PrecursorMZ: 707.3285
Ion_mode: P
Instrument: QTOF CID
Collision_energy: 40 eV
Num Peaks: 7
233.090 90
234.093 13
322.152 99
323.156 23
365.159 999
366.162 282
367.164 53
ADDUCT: [2M+Na]+
NEUTRAL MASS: 342.1692
FORMULA: C18H22N4O3
SMILES: Cc1ccc(-c2noc(NC3CCN(C4CCOCC4)C3=O)n2)cc1
NAME: 3-{[3-(4-methylphenyl)-1,2,4-oxadiazol-5-yl]amino}-1-(oxan-4-yl)pyrrolidin-2-one
